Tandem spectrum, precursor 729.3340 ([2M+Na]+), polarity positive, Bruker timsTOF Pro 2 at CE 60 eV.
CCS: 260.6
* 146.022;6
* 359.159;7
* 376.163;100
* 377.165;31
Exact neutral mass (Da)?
353.1739
Candidate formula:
C20H23N3O3
Product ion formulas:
376.163 C20H23N3NaO3+, 146.022 C6H5NNaO2+
Compound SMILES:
COc1c(C)ccc(NC(=O)C2CCCN2C(=O)c2ccccn2)c1C
